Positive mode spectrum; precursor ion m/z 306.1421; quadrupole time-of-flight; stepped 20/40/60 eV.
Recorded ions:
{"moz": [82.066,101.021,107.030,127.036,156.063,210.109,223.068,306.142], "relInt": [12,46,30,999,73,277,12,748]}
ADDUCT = [M+H]+
CANDIDATE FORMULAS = C13H18F3N3O2 (-0.9 ppm), C16H17F2N3O (+2.8 ppm), C9H14F3N9 (+7.9 ppm), C13H21F2N3OS (-8.2 ppm); 26 CHNOPSFCl formulas within 10 ppm
FORMULA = C16H17F2N3O
SMILES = c1ccc(F)c(CN2CCC(Oc3cnccn3)CC2)c1F
